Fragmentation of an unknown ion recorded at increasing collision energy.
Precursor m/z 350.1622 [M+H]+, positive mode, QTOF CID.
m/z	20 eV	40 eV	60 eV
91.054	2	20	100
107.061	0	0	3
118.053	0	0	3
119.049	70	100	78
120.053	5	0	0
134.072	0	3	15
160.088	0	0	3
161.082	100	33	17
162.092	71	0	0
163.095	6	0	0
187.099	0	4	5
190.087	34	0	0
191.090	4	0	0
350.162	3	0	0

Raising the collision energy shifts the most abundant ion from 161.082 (C8H9N4+) to 91.054 (C7H7+).
- Elemental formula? C19H19N5O2
- 2D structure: c1(-c2nnc[nH]2)ccc(NC(=O)C(C)NC(=O)c2cccc(C)c2)cc1
